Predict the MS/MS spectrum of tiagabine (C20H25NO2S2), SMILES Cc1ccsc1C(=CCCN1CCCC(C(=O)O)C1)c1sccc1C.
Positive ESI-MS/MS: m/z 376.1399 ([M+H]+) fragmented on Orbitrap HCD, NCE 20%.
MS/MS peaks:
mass|INTENSITY
111.0261|5
130.0860|5
142.0860|8
149.0417|16
168.1018|5
247.0605|100
278.1207|23
376.1394|82
